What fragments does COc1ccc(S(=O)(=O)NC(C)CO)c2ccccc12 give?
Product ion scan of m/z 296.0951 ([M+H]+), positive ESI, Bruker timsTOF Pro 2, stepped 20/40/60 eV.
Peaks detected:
70.0286:35 72.0444:25[C3H6NO+] 77.0395:39[C6H5+] 88.0309:21 91.0554:48 101.0382:22 102.0464:78 113.0388:24[C9H5+] 114.0472:579[C9H6+] 117.0700:34[C9H9+] 127.0547:538[C10H7+] 128.0647:429 130.0420:159 142.0419:389[C10H6O+] 145.0655:321[C10H9O+] 157.0653:999[C11H9O+] 173.0603:889 221.0272:360[C11H9O3S+] 296.0933:35[C14H18NO4S+]
CCS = 170.2
